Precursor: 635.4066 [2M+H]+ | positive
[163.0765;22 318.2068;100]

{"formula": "C19H27NO3", "fragments": "318.2068 C19H28NO3+, 163.0765 C10H11O2+", "name": "1-(3-ethoxy-4-methylbenzoyl)-3-(oxan-4-yl)pyrrolidine", "smiles": "O=C(c1ccc(C)c(OCC)c1)N1CCC(C2CCOCC2)C1", "instrument": "Bruker timsTOF Pro 2", "collision_energy": "20/40/60 eV combined", "ccs": "266.8"}
